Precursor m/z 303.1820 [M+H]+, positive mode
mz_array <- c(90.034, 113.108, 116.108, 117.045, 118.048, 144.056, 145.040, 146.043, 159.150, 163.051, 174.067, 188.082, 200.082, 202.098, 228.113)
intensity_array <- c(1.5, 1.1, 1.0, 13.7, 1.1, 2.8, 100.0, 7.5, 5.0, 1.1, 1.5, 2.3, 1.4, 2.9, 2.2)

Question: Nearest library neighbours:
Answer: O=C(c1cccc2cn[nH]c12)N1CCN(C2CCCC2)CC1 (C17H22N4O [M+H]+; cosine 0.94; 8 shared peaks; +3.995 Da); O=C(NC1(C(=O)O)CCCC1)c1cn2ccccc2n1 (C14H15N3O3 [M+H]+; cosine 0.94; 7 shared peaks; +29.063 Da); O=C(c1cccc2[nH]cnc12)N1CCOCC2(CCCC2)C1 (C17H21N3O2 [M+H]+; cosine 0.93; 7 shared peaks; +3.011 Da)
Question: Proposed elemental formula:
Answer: C16H22N4O2
Question: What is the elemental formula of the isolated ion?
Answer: C16H23N4O2+
Question: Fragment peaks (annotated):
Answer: 159.150 C8H19N2O+; 145.040 C8H5N2O+; 117.045 C7H5N2+
Question: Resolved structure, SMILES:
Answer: c1nc2c(C(=O)N3CCCN(C(C)CO)CC3)cccc2[nH]1
Question: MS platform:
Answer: Bruker timsTOF Pro 2
Question: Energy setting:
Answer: 40 eV
Question: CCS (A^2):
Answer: 167.8
